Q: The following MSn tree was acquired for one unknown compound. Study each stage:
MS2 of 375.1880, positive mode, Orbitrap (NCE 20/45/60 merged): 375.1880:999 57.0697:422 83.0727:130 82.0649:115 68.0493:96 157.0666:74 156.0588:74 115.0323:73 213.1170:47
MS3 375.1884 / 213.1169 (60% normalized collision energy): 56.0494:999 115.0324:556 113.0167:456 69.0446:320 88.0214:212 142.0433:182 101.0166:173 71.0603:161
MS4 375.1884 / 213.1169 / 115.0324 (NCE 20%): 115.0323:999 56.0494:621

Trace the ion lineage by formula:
C16H31N4O2S2+, minus C7H14O2S gives C9H17N4S+, minus C5H10N2 gives C4H7N2S+
{"adduct": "[M+H]+", "formula": "C16H30N4O2S2", "smiles": "CCc1nsc(N2CCCN(S(=O)(=O)CCCC(C)(C)C)CC2)n1"}
